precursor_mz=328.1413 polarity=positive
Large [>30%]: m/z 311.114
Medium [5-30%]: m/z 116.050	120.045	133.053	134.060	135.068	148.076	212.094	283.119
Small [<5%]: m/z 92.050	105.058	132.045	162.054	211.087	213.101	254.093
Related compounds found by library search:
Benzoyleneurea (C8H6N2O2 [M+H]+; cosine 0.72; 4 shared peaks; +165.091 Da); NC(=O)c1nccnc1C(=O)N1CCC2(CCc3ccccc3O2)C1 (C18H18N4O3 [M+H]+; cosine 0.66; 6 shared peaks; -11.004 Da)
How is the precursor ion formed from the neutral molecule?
[M+H]+
So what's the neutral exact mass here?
327.1331
Which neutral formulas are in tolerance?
C16H17N5O3 (+2.7 ppm), C14H19F2N5S (+3.4 ppm), C12H23ClFN3O4 (-6.4 ppm); 41 CHNOPSFCl formulas within 10 ppm
So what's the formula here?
C16H17N5O3
Losses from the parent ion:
H3N (ammonia) to 311.114
In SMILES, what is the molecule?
COc1ccc(C(N)=O)cc1NCCn1nc2ccccn2c1=O
Instrument:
Bruker timsTOF Pro 2
Which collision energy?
20/40/60 eV combined
Collision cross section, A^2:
170.8
